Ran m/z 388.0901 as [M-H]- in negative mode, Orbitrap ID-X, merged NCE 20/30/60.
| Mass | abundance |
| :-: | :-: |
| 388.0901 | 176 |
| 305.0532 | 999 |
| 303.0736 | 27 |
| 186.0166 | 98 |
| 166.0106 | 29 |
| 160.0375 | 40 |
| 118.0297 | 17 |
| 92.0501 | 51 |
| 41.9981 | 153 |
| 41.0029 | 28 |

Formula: C19H14F3N3O3
Smiles: Cc1cc(C(=O)Nc2cccc(C(=O)Nc3cccc(C(F)(F)F)c3)c2)on1
